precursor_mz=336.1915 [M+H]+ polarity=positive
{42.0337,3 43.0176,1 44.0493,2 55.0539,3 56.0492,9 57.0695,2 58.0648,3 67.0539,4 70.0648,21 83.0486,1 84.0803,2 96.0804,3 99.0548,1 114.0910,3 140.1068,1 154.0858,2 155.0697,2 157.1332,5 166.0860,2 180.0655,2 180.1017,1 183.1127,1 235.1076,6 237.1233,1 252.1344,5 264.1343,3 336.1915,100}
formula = C17H25N3O4
groups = methoxy; tertiary amine; urea; benzene ring
smiles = COc1cc(NC(=O)NC2CN(C3CCOCC3)C2)cc(OC)c1
instrument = Orbitrap ID-X
collision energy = NCE 15/20/45/60 merged
